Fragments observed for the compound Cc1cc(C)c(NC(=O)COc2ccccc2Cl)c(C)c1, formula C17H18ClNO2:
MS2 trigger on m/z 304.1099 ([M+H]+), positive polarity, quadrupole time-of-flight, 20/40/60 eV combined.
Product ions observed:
134.097 999 C9H12N+
304.111 246 C17H19ClNO2+
148.113 227 C10H14N+
176.107 156 C11H14NO+
161.084 133 C10H11NO+
177.115 120 C11H15NO+
91.055 83 C7H7+
133.089 81 C9H11N+
141.011 74 C7H6ClO+
162.091 73 C10H12NO+
132.081 52 C9H10N+
77.039 51 C6H5+
120.081 47 C8H10N+
136.111 45 C9H14N+
107.086 35 C8H11+
Ion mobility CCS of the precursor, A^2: 169.5
